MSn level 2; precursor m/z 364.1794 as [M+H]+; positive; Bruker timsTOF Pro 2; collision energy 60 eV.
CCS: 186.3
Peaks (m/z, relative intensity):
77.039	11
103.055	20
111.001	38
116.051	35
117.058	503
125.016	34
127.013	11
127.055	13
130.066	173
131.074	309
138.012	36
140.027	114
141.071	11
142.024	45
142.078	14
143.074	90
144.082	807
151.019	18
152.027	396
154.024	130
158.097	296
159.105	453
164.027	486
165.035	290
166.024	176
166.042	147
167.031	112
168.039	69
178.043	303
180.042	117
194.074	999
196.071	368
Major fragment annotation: 194.074 C11H13ClN+; 144.082 C10H10N+; 117.058 C8H7N+. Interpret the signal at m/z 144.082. C10H10N+. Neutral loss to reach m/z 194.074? C8H14N2O2. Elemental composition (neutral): C19H26ClN3O2. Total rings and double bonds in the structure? 8. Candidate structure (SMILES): C1N(CC(=O)N2CCCC(NC(C)=O)C2)c2cccc(Cl)c2C1(C)C. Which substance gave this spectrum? N-{1-[2-(4-chloro-3,3-dimethyl-2,3-dihydro-1H-indol-1-yl)acetyl]piperidin-3-yl}acetamide.
